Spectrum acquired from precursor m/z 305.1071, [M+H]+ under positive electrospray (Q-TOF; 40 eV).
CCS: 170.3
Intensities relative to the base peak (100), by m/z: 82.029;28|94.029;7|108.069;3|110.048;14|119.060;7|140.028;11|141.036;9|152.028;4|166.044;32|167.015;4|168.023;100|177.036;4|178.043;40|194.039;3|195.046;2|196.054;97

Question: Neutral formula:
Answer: C14H16N4O2S
Question: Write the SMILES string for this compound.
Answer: n1nc(SCc2conc2CC)n(CC)c1-c1ccco1
